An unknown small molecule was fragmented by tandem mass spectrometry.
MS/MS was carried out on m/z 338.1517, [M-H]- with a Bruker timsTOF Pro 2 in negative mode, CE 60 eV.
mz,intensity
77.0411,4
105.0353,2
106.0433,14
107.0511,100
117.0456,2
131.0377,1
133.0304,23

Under [M-H]-, neutral M equals 338.1517 + 1.0073 = 339.1590 Da.
10 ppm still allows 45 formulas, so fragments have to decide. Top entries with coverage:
C12H21N9OS 0.0 ppm, 100%
C16H22FN3O4 -1.4 ppm, 100%
C19H21N3O3 +2.0 ppm, 100%
Tied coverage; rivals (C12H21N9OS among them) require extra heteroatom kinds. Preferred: C19H21N3O3, +2.0 ppm, RDBE 11.
What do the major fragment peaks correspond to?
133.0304 C8H5O2-, loss of C11H15N3O
107.0511 C7H7O-, loss of C12H13N3O2
77.0411 C6H5-, loss of C13H15N3O3
Q: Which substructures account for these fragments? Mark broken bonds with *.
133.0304 *C(=O)Cc1ccccc1O
107.0511 *Cc1ccccc1O
With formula C19H21N3O3, the structure that explains the spectrum is NC(=O)c1ccccc1N1CCC(NC(=O)Cc2ccccc2O)C1.
